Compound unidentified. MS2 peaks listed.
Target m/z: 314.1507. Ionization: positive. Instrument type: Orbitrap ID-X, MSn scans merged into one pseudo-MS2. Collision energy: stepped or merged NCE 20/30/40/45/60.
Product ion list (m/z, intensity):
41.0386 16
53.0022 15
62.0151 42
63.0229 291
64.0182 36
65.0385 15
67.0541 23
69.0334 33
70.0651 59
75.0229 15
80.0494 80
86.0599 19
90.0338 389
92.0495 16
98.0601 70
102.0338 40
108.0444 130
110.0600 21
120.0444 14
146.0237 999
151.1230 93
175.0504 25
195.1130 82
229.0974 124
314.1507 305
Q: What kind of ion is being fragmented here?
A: [M+H]+
Q: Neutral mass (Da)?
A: 313.1426
Q: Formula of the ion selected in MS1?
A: C17H20N3O3+
Q: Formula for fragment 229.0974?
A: C13H13N2O2+
Q: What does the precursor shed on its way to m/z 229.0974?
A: C4H7NO
Q: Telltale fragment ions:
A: 70.0651 = pyrrolinium (proline/pyrrolidine immonium)
Q: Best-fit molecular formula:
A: C17H19N3O3
Q: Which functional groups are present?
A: amide, lactam, pyridine, piperidine, furan
Q: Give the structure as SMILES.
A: C1C(N2CCCC2=O)CCCN1C(=O)c1cc2ncccc2o1
